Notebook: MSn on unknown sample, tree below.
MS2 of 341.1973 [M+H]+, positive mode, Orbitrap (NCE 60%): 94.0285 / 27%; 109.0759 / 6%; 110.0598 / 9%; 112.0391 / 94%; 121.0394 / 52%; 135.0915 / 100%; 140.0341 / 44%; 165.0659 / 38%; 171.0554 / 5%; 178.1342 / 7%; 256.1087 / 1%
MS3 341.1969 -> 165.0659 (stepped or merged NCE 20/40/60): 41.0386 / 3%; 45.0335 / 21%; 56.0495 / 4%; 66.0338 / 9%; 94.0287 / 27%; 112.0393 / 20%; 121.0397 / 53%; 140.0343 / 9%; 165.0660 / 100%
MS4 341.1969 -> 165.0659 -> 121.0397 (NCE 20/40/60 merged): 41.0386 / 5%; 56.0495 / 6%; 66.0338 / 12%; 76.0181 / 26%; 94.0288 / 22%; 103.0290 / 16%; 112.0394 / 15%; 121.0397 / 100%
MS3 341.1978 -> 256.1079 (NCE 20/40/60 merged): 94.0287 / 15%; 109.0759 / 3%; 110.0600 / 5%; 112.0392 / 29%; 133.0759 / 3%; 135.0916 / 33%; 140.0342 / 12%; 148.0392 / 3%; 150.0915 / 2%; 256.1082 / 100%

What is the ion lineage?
C19H25N4O2+ -(C11H16N2)-> C8H9N2O2+ -(C2H4O)-> C6H5N2O+
- Write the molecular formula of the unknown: C19H24N4O2
- 2D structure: C(C)(C)Oc1cccc(C(=O)N2CCN(c3cc(C)ccn3)CC2)n1
